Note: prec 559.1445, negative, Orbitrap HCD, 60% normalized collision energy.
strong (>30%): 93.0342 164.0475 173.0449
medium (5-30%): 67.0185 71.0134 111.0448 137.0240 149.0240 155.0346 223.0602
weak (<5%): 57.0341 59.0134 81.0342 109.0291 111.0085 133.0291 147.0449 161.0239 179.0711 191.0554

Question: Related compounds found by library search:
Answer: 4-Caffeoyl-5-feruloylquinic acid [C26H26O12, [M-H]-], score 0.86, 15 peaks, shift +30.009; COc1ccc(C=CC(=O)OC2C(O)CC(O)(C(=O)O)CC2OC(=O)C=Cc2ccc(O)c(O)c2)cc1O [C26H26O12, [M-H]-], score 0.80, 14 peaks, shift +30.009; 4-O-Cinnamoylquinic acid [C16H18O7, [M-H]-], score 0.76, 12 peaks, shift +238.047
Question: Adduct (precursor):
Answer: [M-H]-
Question: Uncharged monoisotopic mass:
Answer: 560.1530
Question: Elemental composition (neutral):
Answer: C27H28O13
Question: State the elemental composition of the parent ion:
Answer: C27H27O13-
Question: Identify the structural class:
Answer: Alcohols and polyols
Question: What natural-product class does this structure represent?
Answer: Shikimates and Phenylpropanoids > Phenylpropanoids (C6-C3) > Cinnamic acids and derivatives
Question: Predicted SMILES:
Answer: C1(OC(=O)C=Cc2ccc(O)c(O)c2)CC(O)(C(=O)O)CC(O)C1OC(=O)C=Cc1cc(OC)c(O)c(OC)c1
Question: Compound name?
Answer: 5-O-caffeoyl-4-O-sinapoylquinic acid
Question: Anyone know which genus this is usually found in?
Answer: Gardenia
